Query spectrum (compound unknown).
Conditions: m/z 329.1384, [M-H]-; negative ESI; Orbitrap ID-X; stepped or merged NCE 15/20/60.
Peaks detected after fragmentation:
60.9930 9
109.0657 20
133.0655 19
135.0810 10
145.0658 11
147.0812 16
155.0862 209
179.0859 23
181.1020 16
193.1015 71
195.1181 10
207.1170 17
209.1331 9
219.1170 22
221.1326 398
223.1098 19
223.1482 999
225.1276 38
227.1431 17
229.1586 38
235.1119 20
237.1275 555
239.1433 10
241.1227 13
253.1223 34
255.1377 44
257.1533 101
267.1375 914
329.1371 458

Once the [M-H]- adduct is accounted for, M = 329.1384 + 1.0073 = 330.1457 Da.
Candidates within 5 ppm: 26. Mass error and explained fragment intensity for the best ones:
C13H23N4O4P 0.0 ppm, 71%
C12H19FN6O4 +1.5 ppm, 70%
C9H20F2N6O5 -2.0 ppm, 91%
C19H22O5 -3.2 ppm, 98%
C10H24FN4O5P -3.5 ppm, 99%
Parsimony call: C19H22O5 (-3.2 ppm, RDBE 9) beats C10H24FN4O5P, which covers the fragments equally but needs more heteroatom kinds.
Annotated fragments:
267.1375 C18H19O2-, loss of CH2O3
257.1533 C17H21O2-, loss of C2O3
255.1377 C17H19O2-, loss of C2H2O3
237.1275 C17H17O-, loss of C2H4O4
229.1586 C16H21O-, loss of C3O4
223.1482 C17H19-, loss of C2H2O5
221.1326 C17H17-, loss of C2H4O5
193.1015 C15H13-, loss of C4H8O5
155.0862 C12H11-, loss of C7H10O5
Identified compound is 13-Deoxy-Isogibberellic acid; C19H22O5; OC(=O)C1C2C(=CC3OC(=O)C2(C)C3O)C2CCC3CC21CC3=C
Predicted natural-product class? Terpenoids > Diterpenoids
